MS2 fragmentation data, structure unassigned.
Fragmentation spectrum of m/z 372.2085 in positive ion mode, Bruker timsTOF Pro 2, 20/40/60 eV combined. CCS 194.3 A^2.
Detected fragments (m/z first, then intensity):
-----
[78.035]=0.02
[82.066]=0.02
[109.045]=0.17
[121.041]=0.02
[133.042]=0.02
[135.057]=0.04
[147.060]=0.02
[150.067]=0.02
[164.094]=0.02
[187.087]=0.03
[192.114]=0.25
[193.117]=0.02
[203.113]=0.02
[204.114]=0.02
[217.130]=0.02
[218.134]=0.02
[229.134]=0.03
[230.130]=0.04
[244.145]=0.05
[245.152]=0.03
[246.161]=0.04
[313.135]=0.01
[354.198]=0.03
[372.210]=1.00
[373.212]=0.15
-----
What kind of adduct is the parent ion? [M+H]+
Precursor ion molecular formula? C21H27FN3O2+
Fragmentation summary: 246.161 C14H20N3O+; 187.087 C11H11N2O+; 109.045 C7H6F+
Suggest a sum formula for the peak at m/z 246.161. C14H20N3O+
Any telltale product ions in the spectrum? 109.045 = fluorobenzyl
Which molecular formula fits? C21H26FN3O2
Number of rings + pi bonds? 10
Functional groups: amide; alcohol; aniline nitrogen; benzene ring; pyridine; pyrrolidine; aryl fluoride
Assigned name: 6-{3-[(4-fluorophenyl)methyl]-3-(hydroxymethyl)pyrrolidin-1-yl}-N-propylpyridine-3-carboxamide
2D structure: Fc1ccc(CC2(CO)CCN(c3ccc(C(=O)NCCC)cn3)C2)cc1
